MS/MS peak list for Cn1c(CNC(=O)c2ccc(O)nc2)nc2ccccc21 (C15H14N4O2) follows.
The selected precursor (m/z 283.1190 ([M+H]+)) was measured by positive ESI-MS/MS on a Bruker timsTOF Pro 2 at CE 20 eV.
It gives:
strong (>30%): 145.077 162.103 283.119
medium (5-30%): 122.024
CCS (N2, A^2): 168.3
